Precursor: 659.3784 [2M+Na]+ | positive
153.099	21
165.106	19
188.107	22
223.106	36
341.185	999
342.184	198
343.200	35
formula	C18H26N2O3
precursor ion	C36H52N4NaO6+
smiles	CNC(=O)c1cccc(CNC(=O)COC2CCCCC2C)c1
instrument	Bruker timsTOF Pro 2
collision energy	40 eV
ccs	259.6
